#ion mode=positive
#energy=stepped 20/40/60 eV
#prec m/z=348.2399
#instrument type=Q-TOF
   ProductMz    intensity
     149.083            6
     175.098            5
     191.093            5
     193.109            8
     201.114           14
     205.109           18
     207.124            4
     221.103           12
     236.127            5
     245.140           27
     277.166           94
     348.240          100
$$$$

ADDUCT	[M+H]+
NEUTRAL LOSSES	C4H9N (pyrrolidine) to 277.166
FORMULA	C18H29N5O2
RDBE	7
SMILES	COC1CC(CN2CCCC2)N(c2ccnc(N3CCOCC3)n2)C1
